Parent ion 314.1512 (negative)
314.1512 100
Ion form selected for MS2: [M-H]-
Formulas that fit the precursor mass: C17H21N3O3 (+0.6 ppm), C9H25N5O5S (+2.7 ppm), C13H25F3NO2P (+3.1 ppm); 17 CHNOPSFCl formulas within 5 ppm
Best-fit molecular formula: C17H21N3O3
The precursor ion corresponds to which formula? C17H20N3O3-
Instrument: Orbitrap ID-X
CE: NCE 20
